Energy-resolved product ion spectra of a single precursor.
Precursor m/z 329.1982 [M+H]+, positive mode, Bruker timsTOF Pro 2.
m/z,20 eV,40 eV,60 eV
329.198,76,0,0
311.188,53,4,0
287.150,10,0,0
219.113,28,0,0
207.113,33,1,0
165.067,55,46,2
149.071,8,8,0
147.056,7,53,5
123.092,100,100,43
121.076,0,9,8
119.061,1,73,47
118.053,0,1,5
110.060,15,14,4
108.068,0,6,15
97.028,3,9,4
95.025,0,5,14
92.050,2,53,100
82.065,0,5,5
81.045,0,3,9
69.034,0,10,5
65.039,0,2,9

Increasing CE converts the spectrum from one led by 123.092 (C7H11N2+) to one led by 92.050 (C6H6N+).
FORMULA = C18H24N4O2
SMILES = Cc1cccnc1N(C)C(=O)C1CCOC1c1ccnn1C(C)C
